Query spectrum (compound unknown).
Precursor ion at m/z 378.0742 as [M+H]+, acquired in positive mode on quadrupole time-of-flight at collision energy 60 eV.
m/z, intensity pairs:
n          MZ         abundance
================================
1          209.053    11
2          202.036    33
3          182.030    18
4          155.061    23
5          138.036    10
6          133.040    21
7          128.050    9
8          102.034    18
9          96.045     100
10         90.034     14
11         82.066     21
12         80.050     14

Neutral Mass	377.0657
Precursor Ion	C14H15F3N3O4S+
Fragments	133.040 C7H5N2O+; 82.066 C5H8N+
Formula	C14H14F3N3O4S
Rdbe	8
Groups	sulfone; secondary amine; benzene ring; trifluoromethyl
Smiles	C(F)(F)(F)Oc1ccccc1-c1noc(CC2CNCCS2(=O)=O)n1
